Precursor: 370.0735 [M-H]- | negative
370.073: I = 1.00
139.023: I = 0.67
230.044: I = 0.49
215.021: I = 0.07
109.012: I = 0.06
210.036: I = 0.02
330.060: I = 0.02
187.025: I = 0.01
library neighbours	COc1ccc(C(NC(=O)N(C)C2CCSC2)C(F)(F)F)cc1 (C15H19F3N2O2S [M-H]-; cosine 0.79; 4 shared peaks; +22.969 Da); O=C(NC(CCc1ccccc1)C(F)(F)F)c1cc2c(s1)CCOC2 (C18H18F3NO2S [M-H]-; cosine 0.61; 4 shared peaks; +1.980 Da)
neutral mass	371.0803
candidate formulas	C19H14FNO6 (+0.7 ppm), C17H16F3NO3S (+1.3 ppm), C9H16Cl2FN9O2 (+5.3 ppm); 133 CHNOPSFCl formulas within 10 ppm
formula	C17H16F3NO3S
groups	amide; methoxy; benzene ring; thiophene; trifluoromethyl
smiles	FC(F)(F)c1cc(OC)ccc1CNC(=O)c1cc2c(s1)CCOC2
instrument	Bruker timsTOF Pro 2
collision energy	20 eV
ccs	190.1
